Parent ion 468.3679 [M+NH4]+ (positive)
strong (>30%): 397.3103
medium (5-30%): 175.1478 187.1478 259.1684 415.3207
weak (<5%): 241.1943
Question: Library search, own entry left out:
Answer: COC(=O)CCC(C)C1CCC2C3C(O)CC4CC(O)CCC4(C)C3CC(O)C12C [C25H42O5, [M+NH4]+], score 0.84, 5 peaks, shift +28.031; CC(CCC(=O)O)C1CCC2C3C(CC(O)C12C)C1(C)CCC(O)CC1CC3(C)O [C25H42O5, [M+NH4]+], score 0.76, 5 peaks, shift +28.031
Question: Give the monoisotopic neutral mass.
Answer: 450.3345
Question: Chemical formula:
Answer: C27H46O5
Question: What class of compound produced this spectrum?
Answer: Bile acids, alcohols and derivatives
Question: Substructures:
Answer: carboxylic acid; alcohol; steroid-type tetracycle
Question: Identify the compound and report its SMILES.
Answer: CCC1C(O)C2C(CC(O)C3(C)C(C(C)CC(C)C(=O)O)CCC23)C2(C)CCC(O)CC12
Question: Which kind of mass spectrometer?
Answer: Orbitrap ID-X
Question: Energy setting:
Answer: 20% (normalized)
